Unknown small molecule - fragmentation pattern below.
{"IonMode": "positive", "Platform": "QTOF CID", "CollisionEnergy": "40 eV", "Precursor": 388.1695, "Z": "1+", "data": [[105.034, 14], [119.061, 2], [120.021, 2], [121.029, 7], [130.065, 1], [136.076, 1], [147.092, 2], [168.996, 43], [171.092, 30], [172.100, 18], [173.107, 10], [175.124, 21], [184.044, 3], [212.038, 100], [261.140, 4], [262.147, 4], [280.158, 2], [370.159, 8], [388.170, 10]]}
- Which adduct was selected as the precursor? [M+H]+
- Deduce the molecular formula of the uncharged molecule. C20H25N3O3S
- Best-matching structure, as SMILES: CN(C)S(=O)(=O)c1cccc(C(=O)Nc2ccccc2N2CCCCC2)c1
